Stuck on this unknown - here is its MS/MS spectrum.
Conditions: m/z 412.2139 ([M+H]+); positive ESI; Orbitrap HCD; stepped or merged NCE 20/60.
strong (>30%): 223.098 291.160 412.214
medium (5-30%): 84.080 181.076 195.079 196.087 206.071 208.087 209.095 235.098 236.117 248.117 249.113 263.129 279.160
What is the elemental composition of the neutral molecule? C25H25N5O
SMILES: O=C(Cn1cc(-c2ccccc2)c2ncnc(N3CCCCC3)c21)Nc1ccccc1
Putative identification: N-PHENYL-2-[7-PHENYL-4-(PIPERIDIN-1-YL)-5H-PYRROLO[3,2-D]PYRIMIDIN-5-YL]ACETAMIDE
